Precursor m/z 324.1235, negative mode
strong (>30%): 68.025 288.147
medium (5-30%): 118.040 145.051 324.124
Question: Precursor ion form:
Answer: [M+Cl]-
Question: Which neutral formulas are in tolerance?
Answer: C14H19N5O2 (+0.8 ppm), C14H27NOS2 (+2.4 ppm), C9H22F3N5S (-2.4 ppm), C11H23ClF3N3 (+2.9 ppm); 7 CHNOPSFCl formulas within 5 ppm
Question: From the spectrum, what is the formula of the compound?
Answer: C14H19N5O2
Question: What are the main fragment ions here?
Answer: 288.147 C14H18N5O2-, 68.025 C2H2N3-
Question: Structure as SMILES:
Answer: CC(C)(O)C(C)(C)NC(=O)c1ccc(-n2cncn2)nc1
Question: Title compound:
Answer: N-(3-hydroxy-2,3-dimethylbutan-2-yl)-6-(1H-1,2,4-triazol-1-yl)pyridine-3-carboxamide
Question: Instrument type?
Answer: Orbitrap ID-X
Question: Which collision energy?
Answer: stepped or merged NCE 15/20/60
